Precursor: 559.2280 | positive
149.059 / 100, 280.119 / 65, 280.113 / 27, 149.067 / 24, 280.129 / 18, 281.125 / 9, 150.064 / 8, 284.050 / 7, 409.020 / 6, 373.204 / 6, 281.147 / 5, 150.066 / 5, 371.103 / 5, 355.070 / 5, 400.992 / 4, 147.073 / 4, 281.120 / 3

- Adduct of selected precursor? [2M+H]+
- Elemental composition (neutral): C14H17NO5
- Fragment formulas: 280.119 C14H18NO5+; 149.059 C9H9O2+
- Substructure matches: carboxylic acid, amide, methoxy, benzene ring, morpholine
- What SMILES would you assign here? COCc1ccc(C(=O)N2CCOCC2C(=O)O)cc1
- MS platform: Bruker timsTOF Pro 2
- Which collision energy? stepped 20/40/60 eV
- Collision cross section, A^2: 221.4
